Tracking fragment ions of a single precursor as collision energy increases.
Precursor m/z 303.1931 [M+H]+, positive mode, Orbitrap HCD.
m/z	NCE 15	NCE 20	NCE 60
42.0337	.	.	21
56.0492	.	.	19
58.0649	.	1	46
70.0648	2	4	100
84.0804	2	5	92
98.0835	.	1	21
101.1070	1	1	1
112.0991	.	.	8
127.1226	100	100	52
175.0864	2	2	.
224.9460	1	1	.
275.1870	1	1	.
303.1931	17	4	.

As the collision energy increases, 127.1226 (C7H15N2+) gives way to 70.0648 (C4H8N+) as the dominant ion.
Question: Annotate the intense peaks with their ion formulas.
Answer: 127.1226 C7H15N2+, 98.0835 C5H10N2+, 84.0804 C5H10N+, 70.0648 C4H8N+, 58.0649 C3H8N+, 56.0492 C3H6N+, 42.0337 C2H4N+
Question: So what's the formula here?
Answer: C15H22N6O
Question: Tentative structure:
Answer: COc1cccc(-c2cn(CCN3CCN(C)CC3)nn2)n1
